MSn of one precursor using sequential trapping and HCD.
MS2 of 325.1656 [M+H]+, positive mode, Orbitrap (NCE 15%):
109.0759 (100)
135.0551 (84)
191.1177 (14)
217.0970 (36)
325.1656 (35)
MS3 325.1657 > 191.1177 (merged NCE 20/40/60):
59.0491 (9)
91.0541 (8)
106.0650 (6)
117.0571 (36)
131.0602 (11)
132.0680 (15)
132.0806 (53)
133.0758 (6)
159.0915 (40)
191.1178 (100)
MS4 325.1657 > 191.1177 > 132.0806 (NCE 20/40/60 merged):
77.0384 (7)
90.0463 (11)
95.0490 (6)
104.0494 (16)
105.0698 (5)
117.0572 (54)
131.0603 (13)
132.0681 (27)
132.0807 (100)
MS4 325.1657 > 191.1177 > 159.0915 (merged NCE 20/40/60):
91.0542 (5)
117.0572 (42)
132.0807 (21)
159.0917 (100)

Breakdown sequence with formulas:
C18H21N4O2+ -(C7H6N2O)-> C11H15N2O+ -(C2H5NO)-> C9H10N+
C18H21N4O2+ -(C7H6N2O)-> C11H15N2O+ -(CH4O)-> C10H11N2+
Composition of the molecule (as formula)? C18H20N4O2
Any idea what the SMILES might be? COCCn1cc(NC(=O)NCc2ccccn2)c2ccccc21
